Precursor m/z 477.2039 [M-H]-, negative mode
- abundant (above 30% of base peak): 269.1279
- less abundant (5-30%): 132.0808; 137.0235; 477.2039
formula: C27H30N2O6
fragments: 269.1279 C16H17N2O2-; 137.0235 C7H5O3-; 132.0808 C9H10N-
smiles: COc1ccc(CCNC(=O)COc2coc(CN3c4ccccc4CC3C)cc2=O)cc1OC
instrument: Orbitrap ID-X
collision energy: NCE 20
